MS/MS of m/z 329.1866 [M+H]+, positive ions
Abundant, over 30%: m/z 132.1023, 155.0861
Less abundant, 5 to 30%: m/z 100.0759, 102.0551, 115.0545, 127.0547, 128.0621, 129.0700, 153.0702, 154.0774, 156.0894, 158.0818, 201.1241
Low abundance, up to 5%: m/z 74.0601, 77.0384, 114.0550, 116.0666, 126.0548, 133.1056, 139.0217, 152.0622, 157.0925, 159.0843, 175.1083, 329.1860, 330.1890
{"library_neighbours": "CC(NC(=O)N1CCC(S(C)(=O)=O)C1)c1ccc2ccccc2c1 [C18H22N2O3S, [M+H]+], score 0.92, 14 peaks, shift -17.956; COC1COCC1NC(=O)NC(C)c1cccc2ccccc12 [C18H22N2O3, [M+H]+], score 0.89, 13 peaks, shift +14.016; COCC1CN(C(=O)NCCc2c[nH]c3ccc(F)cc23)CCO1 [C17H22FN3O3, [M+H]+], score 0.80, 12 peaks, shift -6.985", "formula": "C19H24N2O3", "fragments": "155.0861 C12H11+; 153.0702 C12H9+; 132.1023 C6H14NO2+", "diagnostic_ions": "100.0759 = methylene-morpholinium", "name": "2-(methoxymethyl)-N-[1-(naphthalen-1-yl)ethyl]morpholine-4-carboxamide", "smiles": "COCC1CN(C(=O)NC(C)c2cccc3ccccc23)CCO1", "instrument": "Bruker timsTOF Pro 2", "collision_energy": "stepped 20/40/60 eV", "ccs": "173.4"}
